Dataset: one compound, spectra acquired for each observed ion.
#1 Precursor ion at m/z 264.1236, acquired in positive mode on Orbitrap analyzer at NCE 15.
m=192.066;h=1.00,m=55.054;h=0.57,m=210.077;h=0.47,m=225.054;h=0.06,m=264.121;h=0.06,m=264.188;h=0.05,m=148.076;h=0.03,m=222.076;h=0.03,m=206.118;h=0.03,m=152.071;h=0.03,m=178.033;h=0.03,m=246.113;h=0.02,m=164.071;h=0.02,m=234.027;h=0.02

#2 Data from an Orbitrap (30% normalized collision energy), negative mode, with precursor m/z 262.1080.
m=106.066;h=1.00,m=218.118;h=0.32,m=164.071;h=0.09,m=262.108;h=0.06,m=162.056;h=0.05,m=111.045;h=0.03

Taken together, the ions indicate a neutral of 263.1163 from 264.1236 as [M+H]+, 263.1153 from 262.1080 as [M-H]-.
Question: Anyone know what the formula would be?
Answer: C14H17NO4
Question: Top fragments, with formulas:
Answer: from the [M+H]+ precursor, 222.076 C11H12NO4+; 210.077 C10H12NO4+; 192.066 C10H10NO3+; 148.076 C9H10NO+; 55.054 C4H7+
Question: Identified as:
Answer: 3-[2-(cyclopropylmethoxy)acetamido]-4-methylbenzoic acid
Question: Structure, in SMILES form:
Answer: O=C(COCC1CC1)Nc1cc(C(=O)O)ccc1C
